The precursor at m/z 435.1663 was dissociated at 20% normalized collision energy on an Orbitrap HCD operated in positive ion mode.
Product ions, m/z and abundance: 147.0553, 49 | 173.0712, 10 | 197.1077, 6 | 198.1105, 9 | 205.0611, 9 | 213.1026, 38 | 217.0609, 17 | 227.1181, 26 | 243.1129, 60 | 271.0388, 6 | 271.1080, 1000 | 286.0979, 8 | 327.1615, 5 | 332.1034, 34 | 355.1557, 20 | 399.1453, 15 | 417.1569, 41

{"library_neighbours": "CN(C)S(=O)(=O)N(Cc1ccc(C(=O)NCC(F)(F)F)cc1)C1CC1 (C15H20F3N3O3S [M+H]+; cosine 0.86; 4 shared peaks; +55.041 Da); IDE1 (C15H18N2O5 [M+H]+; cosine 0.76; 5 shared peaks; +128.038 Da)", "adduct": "[M+H]+", "formula": "C23H22N4O5", "fragments": "417.1569 C23H21N4O4+; 271.1080 C15H15N2O3+; 243.1129 C14H15N2O2+; 213.1026 C13H13N2O+; 147.0553 C8H7N2O+", "class": "Benzodiazines", "smiles": "CC1(C)NC2N(C1=O)c1ccccc1C2(O)CC(C(=O)O)n1cnc2ccccc2c1=O", "name": "Tryptoquivaline Q"}
